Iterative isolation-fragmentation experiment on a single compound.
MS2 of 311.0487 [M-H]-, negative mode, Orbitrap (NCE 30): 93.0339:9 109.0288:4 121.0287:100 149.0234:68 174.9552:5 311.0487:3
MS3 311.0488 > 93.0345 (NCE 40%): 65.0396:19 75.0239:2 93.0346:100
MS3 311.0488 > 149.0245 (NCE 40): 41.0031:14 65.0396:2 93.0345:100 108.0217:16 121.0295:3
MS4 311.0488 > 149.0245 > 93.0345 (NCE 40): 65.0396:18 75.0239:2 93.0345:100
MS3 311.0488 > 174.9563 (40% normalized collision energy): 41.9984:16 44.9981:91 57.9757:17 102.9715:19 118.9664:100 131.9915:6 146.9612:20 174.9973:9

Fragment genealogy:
C16H11N2O3S- -(C10H6N2O2S)-> C6H5O-
C16H11N2O3S- -(C8H6N2S)-> C8H5O3- -(C2O2)-> C6H5O-
Question: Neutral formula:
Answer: C16H12N2O3S
Question: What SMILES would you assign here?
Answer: O=C(Nc1ccc2ncsc2c1)C1COc2ccccc2O1
